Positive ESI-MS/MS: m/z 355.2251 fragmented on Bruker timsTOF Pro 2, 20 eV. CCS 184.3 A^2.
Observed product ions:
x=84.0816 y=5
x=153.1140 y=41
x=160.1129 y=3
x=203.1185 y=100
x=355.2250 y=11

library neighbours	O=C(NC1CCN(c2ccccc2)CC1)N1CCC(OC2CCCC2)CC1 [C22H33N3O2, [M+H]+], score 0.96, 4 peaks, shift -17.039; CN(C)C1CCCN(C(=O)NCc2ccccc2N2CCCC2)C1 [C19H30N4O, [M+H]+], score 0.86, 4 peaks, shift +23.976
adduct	[M+H]+
formula	C19H26N6O
diagnostic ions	84.0816 = tetrahydropyridinium (piperidine type)
groups	aniline nitrogen, urea, benzene ring, piperidine
smiles	c1ncn(C2CCCN(C(=O)NC3CCN(c4ccccc4)CC3)C2)n1
